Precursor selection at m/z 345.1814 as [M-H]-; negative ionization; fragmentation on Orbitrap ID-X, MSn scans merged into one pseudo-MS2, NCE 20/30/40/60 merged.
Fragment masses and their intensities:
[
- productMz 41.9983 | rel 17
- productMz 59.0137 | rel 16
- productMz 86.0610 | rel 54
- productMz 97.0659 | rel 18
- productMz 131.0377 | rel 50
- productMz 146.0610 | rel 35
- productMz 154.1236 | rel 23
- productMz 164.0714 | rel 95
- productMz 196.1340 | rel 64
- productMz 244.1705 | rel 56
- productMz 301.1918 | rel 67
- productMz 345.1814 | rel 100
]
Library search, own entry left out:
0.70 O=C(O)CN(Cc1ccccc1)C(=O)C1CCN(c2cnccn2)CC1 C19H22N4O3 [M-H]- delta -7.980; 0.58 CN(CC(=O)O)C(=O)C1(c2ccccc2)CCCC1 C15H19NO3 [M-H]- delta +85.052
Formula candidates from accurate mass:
C19H26N2O4 (-1.7 ppm), C20H27FN2S (+2.2 ppm), C12H26N8O2S (-3.7 ppm); 20 CHNOPSFCl formulas within 5 ppm
Determine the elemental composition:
C19H26N2O4
Assign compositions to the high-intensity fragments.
301.1918 C18H25N2O2-; 196.1340 C11H18NO2-; 164.0714 C9H10NO2-; 131.0377 C8H5NO-; 86.0610 C4H8NO-
Give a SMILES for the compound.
CC(C)C(=O)N1CCC(C(=O)N(CC(=O)O)Cc2ccccc2)CC1
